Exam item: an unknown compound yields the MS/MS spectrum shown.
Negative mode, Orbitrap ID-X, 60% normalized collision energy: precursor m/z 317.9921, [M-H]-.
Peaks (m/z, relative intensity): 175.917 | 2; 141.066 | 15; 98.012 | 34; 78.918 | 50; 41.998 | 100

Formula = C10H14BrN3O2S
Smiles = CC(C)C(NC(=O)Nc1cscc1Br)C(N)=O
